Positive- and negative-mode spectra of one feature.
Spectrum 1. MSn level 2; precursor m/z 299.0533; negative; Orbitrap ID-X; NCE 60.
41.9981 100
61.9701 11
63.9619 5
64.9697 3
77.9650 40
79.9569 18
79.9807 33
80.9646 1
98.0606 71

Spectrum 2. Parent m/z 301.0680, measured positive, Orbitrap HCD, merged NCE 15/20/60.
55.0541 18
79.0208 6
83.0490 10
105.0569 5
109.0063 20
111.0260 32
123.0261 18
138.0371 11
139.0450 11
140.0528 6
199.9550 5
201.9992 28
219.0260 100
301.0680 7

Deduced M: 300.0606 from 299.0533 as [M-H]-, 300.0607 from 301.0680 as [M+H]+.
Q: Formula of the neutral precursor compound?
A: C12H16N2O3S2
Q: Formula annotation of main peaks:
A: from the [M-H]- precursor, 98.0606 C5H8NO-; 79.9807 H2NO2S-; 79.9569 O3S-; 77.9650 NO2S-; 41.9981 CNO-
Q: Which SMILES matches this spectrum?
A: C1CN(S(=O)(=O)NC(=O)CC2CC2)Cc2ccsc21
